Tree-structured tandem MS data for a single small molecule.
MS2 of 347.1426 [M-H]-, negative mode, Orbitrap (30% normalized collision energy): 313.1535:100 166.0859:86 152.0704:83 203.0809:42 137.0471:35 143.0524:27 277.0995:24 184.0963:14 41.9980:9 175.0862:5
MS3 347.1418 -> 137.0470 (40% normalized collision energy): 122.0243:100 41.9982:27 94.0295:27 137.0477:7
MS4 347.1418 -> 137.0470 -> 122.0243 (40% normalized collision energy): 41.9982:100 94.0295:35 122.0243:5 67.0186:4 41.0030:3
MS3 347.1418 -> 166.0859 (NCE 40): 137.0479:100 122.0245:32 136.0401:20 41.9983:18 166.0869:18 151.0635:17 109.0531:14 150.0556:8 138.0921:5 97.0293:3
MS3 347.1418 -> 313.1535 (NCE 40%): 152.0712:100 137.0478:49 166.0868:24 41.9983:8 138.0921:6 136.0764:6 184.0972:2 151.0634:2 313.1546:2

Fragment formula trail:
C18H23N2O3S- -(H2S)-> C18H21N2O3-
What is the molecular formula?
C18H24N2O3S
Any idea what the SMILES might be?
CCC1SC(CC)C(=O)N(CC(=O)Nc2cccc(C)c2C)C1=O
